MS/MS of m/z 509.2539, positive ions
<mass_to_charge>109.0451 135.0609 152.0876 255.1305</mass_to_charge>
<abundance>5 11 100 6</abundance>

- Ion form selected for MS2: [2M+H]+
- Give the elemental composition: C13H16F2N2O
- Annotation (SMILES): c1cc(F)cc(C2CC2NC(=O)NCCCF)c1
- What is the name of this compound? 1-[(1R,2S)-2-(3-fluorophenyl)cyclopropyl]-3-(3-fluoropropyl)urea
- Which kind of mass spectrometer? Bruker timsTOF Pro 2
- CE: 40 eV
- CCS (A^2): 223.7
